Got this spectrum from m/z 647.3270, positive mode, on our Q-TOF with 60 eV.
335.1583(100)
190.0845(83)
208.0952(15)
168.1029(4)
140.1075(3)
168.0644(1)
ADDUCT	[2M+Na]+
FORMULA	C15H24N2O5
GROUPS	carboxylic acid; amide; lactam; morpholine
SMILES	O=C(O)CC1COCCN1C(=O)CN1CCCCCCC1=O
